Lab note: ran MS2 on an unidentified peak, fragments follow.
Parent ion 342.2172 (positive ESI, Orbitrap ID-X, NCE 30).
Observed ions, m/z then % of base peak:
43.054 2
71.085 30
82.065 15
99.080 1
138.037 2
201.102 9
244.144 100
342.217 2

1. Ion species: [M+H]+
2. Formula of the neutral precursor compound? C20H27N3O2
3. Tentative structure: C1CC(Cc2nnc(-c3ccccc3)o2)CCN1C(=O)C(CC)CC
